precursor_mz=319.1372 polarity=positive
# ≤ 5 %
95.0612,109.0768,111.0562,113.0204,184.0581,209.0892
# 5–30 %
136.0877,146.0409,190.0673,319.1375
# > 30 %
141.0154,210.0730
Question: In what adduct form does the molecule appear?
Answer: [M+H]+
Question: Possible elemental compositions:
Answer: C16H16F2N4O (+2.2 ppm), C18H22O3S (+3.0 ppm), C15H18N4O4 (-9.1 ppm); 47 CHNOPSFCl formulas within 10 ppm
Question: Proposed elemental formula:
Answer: C16H16F2N4O
Question: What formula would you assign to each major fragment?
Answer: 210.0730 C11H10F2NO+, 190.0673 C11H9FNO+, 141.0154 C7H3F2O+, 113.0204 C6H3F2+
Question: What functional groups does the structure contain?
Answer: amide, benzene ring, piperazine, pyrimidine, aryl fluoride
Question: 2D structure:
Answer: Cc1nccc(N2CCN(C(=O)c3cccc(F)c3F)CC2)n1
Question: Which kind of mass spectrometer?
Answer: Bruker timsTOF Pro 2
Question: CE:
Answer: 40 eV
Question: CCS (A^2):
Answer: 173.3
